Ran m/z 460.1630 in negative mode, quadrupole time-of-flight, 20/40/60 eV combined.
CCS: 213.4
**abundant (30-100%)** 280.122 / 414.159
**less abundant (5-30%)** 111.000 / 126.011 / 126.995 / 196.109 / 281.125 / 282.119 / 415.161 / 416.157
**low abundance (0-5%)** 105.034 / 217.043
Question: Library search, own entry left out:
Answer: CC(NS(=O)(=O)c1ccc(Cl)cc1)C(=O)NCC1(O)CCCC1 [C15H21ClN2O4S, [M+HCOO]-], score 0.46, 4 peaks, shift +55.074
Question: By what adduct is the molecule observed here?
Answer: [M+HCOO]-
Question: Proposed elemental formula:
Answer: C22H26ClN3O3
Question: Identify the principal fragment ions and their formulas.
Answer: 414.159 C22H25ClN3O3-, 280.122 C14H19ClN3O-, 196.109 C9H14N3O2-, 126.995 C6H4ClO-, 111.000 C6H4Cl-
Question: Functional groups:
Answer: amide; tertiary amine; benzene ring; piperidine; aryl chloride
Question: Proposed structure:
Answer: CNC(=O)CN1CCC(NC(=O)C(Oc2ccc(Cl)cc2)c2ccccc2)CC1
